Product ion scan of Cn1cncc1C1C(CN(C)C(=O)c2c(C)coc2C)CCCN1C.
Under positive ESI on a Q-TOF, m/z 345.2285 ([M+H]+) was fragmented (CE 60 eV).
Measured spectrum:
80.0495 3 C5H6N+
83.0610 9 C4H7N2+
91.0540 2 C7H7+
94.0654 13 C6H8N+
95.0603 6 C5H7N2+
95.0730 8 C6H9N+
108.0810 5 C7H10N+
110.0968 100 C7H12N+
123.0443 80 C7H7O2+
135.0912 5 C8H11N2+
161.1070 3 C10H13N2+
